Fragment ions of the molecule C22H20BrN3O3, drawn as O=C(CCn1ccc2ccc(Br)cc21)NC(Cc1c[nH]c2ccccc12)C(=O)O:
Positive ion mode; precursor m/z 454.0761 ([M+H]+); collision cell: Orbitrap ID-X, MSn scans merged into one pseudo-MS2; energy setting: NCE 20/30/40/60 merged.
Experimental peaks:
mz,intensity,formula
77.0385,31,C6H5+
91.0542,17,
95.0490,15,
102.0463,22,
103.0541,20,
115.0542,27,C9H7+
117.0573,12,C8H7N+
118.0651,41,C8H8N+
129.0572,66,C9H7N+
130.0651,100,C9H8N+
132.0808,17,C9H10N+
142.0652,10,C10H8N+
143.0729,13,C10H9N+
146.0600,49,
159.0917,34,C10H11N2+
170.0601,12,C11H8NO+
188.0707,44,C11H10NO2+
205.0973,12,C11H13N2O2+
207.9757,88,C9H7BrN+
408.0711,10,C21H19BrN3O+
